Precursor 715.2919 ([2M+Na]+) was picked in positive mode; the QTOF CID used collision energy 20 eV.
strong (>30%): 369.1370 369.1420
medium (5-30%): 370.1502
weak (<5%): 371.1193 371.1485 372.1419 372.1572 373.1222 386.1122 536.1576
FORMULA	C16H21F3N2O3
